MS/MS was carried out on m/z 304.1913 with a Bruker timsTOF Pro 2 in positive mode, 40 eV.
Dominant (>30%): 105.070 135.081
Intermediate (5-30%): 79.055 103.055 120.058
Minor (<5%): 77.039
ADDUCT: [M+H]+
FORMULA: C18H25NO3
SMILES: c1(OC)ccc(CCN2C(C(=O)O)CC3CCCCC32)cc1
